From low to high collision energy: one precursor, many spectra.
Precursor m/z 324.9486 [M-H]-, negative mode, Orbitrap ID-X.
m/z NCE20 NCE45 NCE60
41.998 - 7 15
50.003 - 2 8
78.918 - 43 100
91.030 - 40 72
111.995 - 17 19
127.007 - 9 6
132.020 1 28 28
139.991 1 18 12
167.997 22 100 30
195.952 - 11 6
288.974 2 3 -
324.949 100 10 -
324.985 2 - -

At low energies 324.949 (C11H7BrClN4O-) dominates the spectrum; 78.918 (Br-) does so at high energies.
Question: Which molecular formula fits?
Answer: C11H8BrClN4O
Question: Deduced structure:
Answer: O=C(NNc1cccc(Cl)n1)c1cncc(Br)c1
